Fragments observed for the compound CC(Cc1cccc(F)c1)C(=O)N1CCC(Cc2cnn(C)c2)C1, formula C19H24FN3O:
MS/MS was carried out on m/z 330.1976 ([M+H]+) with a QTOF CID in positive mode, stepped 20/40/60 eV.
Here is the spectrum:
strong (>30%): 330.1986 [C19H25FN3O+] 166.1348 109.0457 [C7H6F+]
medium (5-30%): 95.0614 149.1083 137.0770 [C9H10F+]
weak (<5%): 137.1082 164.1192 126.0925 [C7H12NO+] 83.0301 147.0926 97.0768 [C5H9N2+]
Collision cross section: 171.1
